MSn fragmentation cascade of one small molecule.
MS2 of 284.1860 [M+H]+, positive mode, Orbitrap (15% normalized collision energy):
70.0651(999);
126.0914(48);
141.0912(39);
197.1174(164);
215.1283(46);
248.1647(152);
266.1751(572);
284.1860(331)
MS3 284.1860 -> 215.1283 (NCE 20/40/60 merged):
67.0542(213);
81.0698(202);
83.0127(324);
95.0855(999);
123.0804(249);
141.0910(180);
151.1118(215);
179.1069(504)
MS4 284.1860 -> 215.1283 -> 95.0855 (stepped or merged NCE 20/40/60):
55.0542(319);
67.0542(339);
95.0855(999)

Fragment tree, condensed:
C15H26NO4+ -(C4H7N)-> C11H19O4+ -(C4H8O4)-> C7H11+
- what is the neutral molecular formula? C15H25NO4
- State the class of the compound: Carbonyl compounds
- Structure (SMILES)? CC(C(=O)CCCCC(O)C(C)O)C(=O)N1C=CCC1
